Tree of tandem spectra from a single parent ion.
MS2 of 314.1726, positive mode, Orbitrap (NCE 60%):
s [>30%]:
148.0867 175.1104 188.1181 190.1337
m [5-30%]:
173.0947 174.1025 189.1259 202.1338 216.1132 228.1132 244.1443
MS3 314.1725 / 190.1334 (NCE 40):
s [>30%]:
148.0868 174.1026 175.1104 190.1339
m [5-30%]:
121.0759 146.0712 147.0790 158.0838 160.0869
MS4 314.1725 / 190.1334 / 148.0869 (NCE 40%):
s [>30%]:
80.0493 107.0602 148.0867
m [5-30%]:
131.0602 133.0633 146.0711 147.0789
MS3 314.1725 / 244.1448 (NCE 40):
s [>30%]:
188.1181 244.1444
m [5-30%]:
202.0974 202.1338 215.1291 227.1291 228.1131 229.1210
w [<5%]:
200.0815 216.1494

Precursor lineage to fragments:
C15H20N7O+, minus C4H4N4O gives C11H16N3+, minus C3H6 gives C8H10N3+
C15H20N7O+, minus CH2N4 gives C14H18N3O+
1. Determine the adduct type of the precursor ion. [M+H]+
2. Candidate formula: C15H19N7O
3. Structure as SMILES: CC(C)c1nc2cc(NC(=O)CCn3cnnn3)ccc2n1C
